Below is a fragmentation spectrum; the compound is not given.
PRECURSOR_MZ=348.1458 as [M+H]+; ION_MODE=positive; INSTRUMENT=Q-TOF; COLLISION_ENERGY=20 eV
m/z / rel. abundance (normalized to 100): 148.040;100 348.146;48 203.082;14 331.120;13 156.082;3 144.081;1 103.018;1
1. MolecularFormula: C19H17N5O2
2. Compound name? 4-[3-(4-phenyl-1H-1,2,3-triazol-1-yl)azetidine-1-carbonyl]benzamide
3. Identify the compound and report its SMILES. n1nn(C2CN(C(=O)c3ccc(C(N)=O)cc3)C2)cc1-c1ccccc1
